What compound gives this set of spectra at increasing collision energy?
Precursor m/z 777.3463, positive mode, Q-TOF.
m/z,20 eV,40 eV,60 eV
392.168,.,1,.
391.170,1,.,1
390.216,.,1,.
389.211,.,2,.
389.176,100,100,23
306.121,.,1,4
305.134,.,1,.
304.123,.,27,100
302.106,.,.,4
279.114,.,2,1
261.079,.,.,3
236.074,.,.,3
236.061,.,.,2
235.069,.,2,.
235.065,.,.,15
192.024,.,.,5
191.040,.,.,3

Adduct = [2M+H]+
Fragments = 304.123 C14H18N5OS+, 235.065 C10H11N4OS+
Formula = C18H24N6O2S
Smiles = CC(C(=O)NC1CC1)N1CCN(C(=O)c2csc(-c3cnn(C)c3)n2)CC1
